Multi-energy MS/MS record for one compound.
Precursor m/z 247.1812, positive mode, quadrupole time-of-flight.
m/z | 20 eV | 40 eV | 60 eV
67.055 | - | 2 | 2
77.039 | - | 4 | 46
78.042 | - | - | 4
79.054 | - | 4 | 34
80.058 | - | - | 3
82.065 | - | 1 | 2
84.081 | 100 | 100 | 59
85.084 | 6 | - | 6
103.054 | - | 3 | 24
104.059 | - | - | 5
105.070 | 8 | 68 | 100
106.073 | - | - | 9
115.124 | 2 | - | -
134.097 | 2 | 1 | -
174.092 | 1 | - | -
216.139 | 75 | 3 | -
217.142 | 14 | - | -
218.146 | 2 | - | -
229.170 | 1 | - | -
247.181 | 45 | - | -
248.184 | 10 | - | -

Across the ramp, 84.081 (C5H10N+) is the base peak at the low end and 105.070 (C8H9+) at the high end.
{"adduct": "[M+H]+", "fragments": "216.139 C14H18NO+, 105.070 C8H9+, 103.054 C8H7+, 84.081 C5H10N+, 79.054 C6H7+, 77.039 C6H5+", "formula": "C15H22N2O", "name": "1-[3-(methylamino)piperidin-1-yl]-2-(4-methylphenyl)ethan-1-one", "smiles": "CNC1CCCN(C(=O)Cc2ccc(C)cc2)C1"}
